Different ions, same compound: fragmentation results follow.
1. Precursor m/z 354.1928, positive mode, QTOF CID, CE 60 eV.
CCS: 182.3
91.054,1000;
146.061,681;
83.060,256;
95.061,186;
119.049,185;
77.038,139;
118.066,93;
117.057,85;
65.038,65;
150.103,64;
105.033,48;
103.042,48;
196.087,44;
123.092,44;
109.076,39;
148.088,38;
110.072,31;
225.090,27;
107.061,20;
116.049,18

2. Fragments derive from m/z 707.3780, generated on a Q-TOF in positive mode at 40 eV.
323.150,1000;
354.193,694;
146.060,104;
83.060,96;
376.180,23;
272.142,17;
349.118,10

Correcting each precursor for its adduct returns 353.1855 from 354.1928 as [M+H]+, 353.1854 from 707.3780 as [2M+H]+.
formula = C19H23N5O2
fragments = from the [2M+H]+ precursor, 354.193 C19H24N5O2+, 323.150 C18H19N4O2+, 146.060 C9H8NO+, 83.060 C4H7N2+
smiles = COc1ccc(CNC2CCC(=O)N(C)C2c2nccn2C)cc1C#N
